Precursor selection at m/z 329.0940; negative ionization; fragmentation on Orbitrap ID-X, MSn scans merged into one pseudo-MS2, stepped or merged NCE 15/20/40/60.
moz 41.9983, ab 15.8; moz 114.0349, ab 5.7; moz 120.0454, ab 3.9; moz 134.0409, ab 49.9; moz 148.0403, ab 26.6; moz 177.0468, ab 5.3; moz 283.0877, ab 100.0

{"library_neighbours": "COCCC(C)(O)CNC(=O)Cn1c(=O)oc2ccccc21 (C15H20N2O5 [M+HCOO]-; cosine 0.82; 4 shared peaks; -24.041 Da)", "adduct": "[M+HCOO]-", "neutral_mass": "284.0961", "formula": "C16H13FN2O2", "fragments": "283.0877 C16H12FN2O2-; 148.0403 C8H6NO2-; 134.0409 C8H5FN-", "diagnostic_ions": "41.9983 = cyanate", "rdbe": "11", "smiles": "c1(F)ccc2[nH]c(C(=O)NCc3cccc(O)c3)cc2c1"}
